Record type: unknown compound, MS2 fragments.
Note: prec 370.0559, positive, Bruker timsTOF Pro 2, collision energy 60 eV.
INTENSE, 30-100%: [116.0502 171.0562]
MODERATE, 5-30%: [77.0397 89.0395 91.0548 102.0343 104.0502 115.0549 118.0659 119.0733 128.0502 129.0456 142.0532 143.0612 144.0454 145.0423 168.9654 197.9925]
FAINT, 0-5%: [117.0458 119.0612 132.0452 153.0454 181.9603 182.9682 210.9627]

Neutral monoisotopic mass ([M+H]+): 370.0559 - 1.0073 = 369.0486 Da
The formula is C18H16BrN3O (+2.6 ppm, RDBE 12).
Annotated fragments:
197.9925 C8H9BrN+, loss of C10H8N2O
171.0562 C10H7N2O+, loss of C8H10BrN
144.0454 C9H6NO+, loss of C9H11BrN2
118.0659 C8H8N+, loss of C10H9BrN2O
116.0502 C8H6N+, loss of C10H11BrN2O
Observed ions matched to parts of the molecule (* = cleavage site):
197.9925 *N(C)c1ccc(Br)cc1C
171.0562 *C(=O)c1cnn(-c2ccccc2)c1
144.0454 *C(=O)N(C)c1ccc(*)cc1C
118.0659 *c1ccc(N(*)C)c(C)c1
Best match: Cc1cc(Br)ccc1N(C)C(=O)c1cnn(-c2ccccc2)c1 [C18H16BrN3O]
